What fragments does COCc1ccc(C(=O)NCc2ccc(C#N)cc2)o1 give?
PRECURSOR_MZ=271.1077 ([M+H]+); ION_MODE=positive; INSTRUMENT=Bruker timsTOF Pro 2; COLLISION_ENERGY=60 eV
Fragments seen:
strong (>30%): 89.0386
medium (5-30%): 112.0491 117.0542 169.0522 88.0193
Ion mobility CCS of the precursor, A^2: 170.2
